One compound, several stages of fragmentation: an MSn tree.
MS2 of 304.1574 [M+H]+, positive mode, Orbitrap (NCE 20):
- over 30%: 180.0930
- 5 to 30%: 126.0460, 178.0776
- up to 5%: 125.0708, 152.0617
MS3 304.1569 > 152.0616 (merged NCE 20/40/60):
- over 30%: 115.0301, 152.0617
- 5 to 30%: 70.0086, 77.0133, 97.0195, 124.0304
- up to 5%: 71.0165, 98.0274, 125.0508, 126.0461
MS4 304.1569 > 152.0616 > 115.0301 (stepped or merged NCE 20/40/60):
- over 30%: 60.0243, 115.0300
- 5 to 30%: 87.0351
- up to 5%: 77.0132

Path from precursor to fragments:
C15H19FN5O+ -(C8H12N2O)-> C7H7FN3+
1. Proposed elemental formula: C15H18FN5O
2. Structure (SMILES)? CCc1cnc(OC2CCN(c3ncc(F)cn3)CC2)nc1
